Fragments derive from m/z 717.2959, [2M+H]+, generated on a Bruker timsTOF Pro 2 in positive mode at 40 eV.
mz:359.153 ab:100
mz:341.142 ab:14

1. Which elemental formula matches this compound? C18H19FN4O3
